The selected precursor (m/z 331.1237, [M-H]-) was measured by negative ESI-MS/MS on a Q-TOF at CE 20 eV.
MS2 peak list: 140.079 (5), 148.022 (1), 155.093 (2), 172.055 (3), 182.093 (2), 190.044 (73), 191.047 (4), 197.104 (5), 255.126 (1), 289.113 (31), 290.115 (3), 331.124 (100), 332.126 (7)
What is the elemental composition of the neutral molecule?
C16H20N4O2S
Translate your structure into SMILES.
CC(=O)NC(C(=O)Nc1nnc(Cc2ccccc2)s1)C(C)C
